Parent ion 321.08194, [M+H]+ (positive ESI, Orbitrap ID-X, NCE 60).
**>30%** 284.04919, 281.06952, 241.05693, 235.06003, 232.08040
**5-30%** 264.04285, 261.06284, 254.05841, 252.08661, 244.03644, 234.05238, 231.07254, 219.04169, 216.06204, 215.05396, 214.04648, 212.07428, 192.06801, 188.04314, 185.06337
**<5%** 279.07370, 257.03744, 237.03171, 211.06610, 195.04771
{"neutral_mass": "320.0748", "candidate_formulas": "C14H10F6N2 (-0.5 ppm), C10H16ClF3N2O4 (-1.3 ppm), C9H14ClFN8S (+3.7 ppm), C17H18ClO2P (+4.3 ppm); 35 CHNOPSFCl formulas within 5 ppm", "formula": "C14H10F6N2", "groups": "aniline nitrogen, benzene ring, trifluoromethyl", "smiles": "Nc1ccc(-c2ccc(N)cc2C(F)(F)F)c(C(F)(F)F)c1"}
